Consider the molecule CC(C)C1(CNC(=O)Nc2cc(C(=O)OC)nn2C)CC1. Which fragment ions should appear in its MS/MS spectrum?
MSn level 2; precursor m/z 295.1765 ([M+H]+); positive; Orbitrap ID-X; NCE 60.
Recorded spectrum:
peaks = [(55.054, 7, "C4H7+"), (67.029, 9), (79.029, 6, "C4H3N2+"), (81.008, 9), (124.051, 21, "C5H6N3O+"), (142.061, 36, "C5H8N3O2+"), (150.030, 34, "C6H4N3O2+"), (168.040, 100, "C6H6N3O3+")]
